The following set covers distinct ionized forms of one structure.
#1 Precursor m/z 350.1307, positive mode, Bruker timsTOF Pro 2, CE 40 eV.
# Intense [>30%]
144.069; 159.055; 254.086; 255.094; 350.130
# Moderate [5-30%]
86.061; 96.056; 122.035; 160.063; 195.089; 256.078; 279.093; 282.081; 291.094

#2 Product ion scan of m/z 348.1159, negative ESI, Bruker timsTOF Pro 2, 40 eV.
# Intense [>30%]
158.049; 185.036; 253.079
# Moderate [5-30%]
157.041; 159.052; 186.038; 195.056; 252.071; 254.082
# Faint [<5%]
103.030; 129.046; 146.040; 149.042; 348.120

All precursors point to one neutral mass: 349.1234 from 350.1307 as [M+H]+, 349.1232 from 348.1159 as [M-H]-.
Which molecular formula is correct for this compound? C20H16FN3O2. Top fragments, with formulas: from the [M+H]+ precursor, 279.093 C17H12FN2O+, 255.094 C15H12FN2O+, 254.086 C15H11FN2O+, 159.055 C9H7N2O+, 144.069 C9H8N2+. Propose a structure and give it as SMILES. N#CCCCC(=O)Nc1ccc(Oc2ccc(F)cc2)c2ccncc12.
